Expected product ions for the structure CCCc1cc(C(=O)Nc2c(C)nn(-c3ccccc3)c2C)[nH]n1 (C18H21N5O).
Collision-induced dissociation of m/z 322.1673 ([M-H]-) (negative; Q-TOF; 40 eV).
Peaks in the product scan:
strong (>30%): 81.0455 [C4H5N2-] 109.0774 [C6H9N2-]
medium (5-30%): 80.0372 [C4H4N2-] 93.0445 [C5H5N2-]
weak (<5%): 143.0602 145.0758 322.1709 [C18H20N5O-]
Collision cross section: 192.3
